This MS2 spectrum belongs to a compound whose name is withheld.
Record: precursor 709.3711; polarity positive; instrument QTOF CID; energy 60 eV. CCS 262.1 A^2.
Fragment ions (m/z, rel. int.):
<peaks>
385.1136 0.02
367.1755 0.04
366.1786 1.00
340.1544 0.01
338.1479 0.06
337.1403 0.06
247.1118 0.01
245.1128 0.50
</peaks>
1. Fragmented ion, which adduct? [2M+Na]+
2. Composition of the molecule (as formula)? C19H25N3O3
3. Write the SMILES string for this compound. CCc1ccccc1OCc1nc(CC(=O)NC2CCCCC2)no1
4. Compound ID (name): N-cyclohexyl-2-{5-[(2-ethylphenoxy)methyl]-1,2,4-oxadiazol-3-yl}acetamide
